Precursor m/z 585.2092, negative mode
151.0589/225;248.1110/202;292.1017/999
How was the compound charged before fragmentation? [2M-H]-. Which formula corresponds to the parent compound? C15H19NO3S. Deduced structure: CC1CCc2sc(C(=O)N3CCC(C(=O)O)C3)cc2C1. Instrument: Bruker timsTOF Pro 2. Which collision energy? 40 eV. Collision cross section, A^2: 230.5.
